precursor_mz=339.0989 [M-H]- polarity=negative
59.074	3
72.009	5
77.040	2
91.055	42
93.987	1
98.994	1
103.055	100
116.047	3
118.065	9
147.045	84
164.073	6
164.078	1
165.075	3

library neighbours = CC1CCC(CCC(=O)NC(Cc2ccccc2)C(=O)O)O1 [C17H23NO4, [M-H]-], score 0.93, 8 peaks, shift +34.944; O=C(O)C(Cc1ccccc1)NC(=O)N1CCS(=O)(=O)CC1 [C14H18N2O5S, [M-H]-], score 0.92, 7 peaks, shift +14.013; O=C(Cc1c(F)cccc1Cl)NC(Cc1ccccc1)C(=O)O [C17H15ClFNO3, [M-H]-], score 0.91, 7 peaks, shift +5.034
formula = C15H20N2O5S
fragments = 164.073 C9H10NO2-, 147.045 C9H7O2-, 118.065 C8H8N-, 103.055 C8H7-, 91.055 C7H7-
smiles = CN(C(=O)NC(Cc1ccccc1)C(=O)O)C1CCS(=O)(=O)C1
name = (2R)-2-{[(1,1-dioxo-1lambda6-thiolan-3-yl)(methyl)carbamoyl]amino}-3-phenylpropanoic acid
instrument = Bruker timsTOF Pro 2
collision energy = 60 eV
ccs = 190.3
